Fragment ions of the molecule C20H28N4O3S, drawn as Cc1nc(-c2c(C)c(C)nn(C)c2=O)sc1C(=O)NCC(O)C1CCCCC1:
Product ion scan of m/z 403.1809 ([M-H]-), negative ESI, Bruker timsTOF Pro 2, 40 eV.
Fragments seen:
+++, over 30% | 234.071 / 403.182 / 70.996
++, 5 to 30% | 162.067 / 305.134 / 136.023 / 305.124
+, up to 5% | 385.171 / 168.103 / 151.034
Ion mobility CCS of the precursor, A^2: 219.4
